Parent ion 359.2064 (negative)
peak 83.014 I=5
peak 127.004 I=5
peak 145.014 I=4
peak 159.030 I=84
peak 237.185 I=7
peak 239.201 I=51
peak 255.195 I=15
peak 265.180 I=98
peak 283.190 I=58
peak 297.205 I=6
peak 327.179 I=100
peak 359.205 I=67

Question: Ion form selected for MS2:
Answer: [M-H]-
Question: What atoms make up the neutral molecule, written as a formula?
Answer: C18H32O7
Question: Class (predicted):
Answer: Carboxylic acids and derivatives / Tricarboxylic acids and derivatives
Question: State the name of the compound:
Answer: (2S,3S)-3-decyl-2-hydroxy-2-(3-methoxy-3-oxopropyl)butanedioic acid
Question: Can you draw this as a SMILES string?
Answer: CCCCCCCCCCC(C(=O)O)C(O)(CCC(=O)OC)C(=O)O
Question: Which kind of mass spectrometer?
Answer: Orbitrap ID-X
Question: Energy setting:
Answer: NCE 20%
